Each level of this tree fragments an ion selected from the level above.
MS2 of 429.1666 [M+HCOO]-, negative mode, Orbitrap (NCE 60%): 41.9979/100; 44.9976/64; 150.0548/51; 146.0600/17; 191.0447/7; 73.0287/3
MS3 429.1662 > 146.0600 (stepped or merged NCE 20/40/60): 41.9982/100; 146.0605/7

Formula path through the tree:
C22H25N2O7- -(C13H17NO6)-> C9H8NO-
1. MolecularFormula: C21H24N2O5
2. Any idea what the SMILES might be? COC(=O)CCNC(=O)C(Cc1ccccc1)NC(=O)c1ccc(OC)cc1
